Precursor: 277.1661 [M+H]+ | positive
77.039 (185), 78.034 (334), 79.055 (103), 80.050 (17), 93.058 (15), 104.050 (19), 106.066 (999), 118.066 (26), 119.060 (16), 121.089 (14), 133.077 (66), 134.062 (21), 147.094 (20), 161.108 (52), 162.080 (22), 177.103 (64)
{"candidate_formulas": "C14H20N4O2 (+0.7 ppm), C11H21FN4O3 (-3.4 ppm), C9H20F4N4O (+5.4 ppm), C13H24O6 (+5.6 ppm); 9 CHNOPSFCl formulas within 10 ppm", "formula": "C14H20N4O2", "rdbe": "7", "groups": "amide; urea; pyridine", "smiles": "c1ccnc(C(=O)N2CCCN(C(N)=O)CC2)c1CC", "instrument": "Bruker timsTOF Pro 2", "collision_energy": "60 eV", "ccs": "157.5"}
